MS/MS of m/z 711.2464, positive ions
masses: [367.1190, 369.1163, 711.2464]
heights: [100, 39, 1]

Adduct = [2M+Na]+
Neutral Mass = 344.1292
Formula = C19H21ClN2O2
Precursor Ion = C38H42Cl2N4NaO4+
Instrument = Bruker timsTOF Pro 2
Collision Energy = 20/40/60 eV combined
Ccs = 271.2
